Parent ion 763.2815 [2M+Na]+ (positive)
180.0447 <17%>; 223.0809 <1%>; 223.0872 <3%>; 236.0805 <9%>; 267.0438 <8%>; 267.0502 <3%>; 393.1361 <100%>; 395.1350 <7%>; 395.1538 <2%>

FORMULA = C19H22N4O2S
PRECURSOR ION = C38H44N8NaO4S2+
RDBE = 11
SMILES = COc1ccc2c(C)cc3nnc(SCC(=O)NC(C)C4CC4)n3c2c1
INSTRUMENT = Bruker timsTOF Pro 2
COLLISION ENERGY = 60 eV
CCS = 273.0
